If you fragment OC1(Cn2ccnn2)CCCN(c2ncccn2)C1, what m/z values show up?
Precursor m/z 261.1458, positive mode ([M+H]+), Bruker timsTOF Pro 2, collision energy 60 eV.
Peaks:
77.0394 <35%>
79.0300 <100%>
80.0502 <12%>
81.0452 <16%>
94.0655 <9%>
96.0561 <37%>
106.0408 <10%>
108.0565 <44%>
119.0610 <11%>
120.0570 <19%>
122.0723 <13%>
131.0614 <9%>
132.0586 <18%>
133.0641 <14%>
134.0722 <50%>
146.0731 <34%>
158.0722 <47%>
160.0884 <14%>
174.1040 <12%>
